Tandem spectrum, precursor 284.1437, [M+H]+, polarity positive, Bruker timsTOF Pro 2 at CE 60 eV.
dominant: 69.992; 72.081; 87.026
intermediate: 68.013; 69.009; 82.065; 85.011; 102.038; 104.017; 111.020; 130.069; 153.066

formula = C13H21N3O2S
name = 2,2-dimethyl-N-[5-(propan-2-yl)-1,2-oxazol-3-yl]thiomorpholine-4-carboxamide
smiles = CC(C)c1cc(NC(=O)N2CCSC(C)(C)C2)no1
